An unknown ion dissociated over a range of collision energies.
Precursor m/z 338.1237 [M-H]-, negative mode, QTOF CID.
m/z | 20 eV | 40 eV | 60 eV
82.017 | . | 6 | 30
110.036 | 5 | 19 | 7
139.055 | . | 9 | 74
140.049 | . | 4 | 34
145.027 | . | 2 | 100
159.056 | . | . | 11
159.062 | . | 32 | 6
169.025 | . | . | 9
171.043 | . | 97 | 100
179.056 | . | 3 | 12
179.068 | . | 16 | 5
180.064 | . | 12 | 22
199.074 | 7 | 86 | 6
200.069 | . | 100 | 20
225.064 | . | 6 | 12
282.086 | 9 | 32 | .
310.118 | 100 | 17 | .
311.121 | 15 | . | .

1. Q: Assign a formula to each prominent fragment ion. 200.069 C10H9F3N-; 199.074 C11H10F3-; 179.068 C11H9F2-; 171.043 C9H6F3-; 145.027 C7H4F3-; 139.055 C11H7-
2. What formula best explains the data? C15H16F3N5O
3. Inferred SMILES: C1CCC1(CNC(=O)Cn1cnnn1)c1cccc(C(F)(F)F)c1
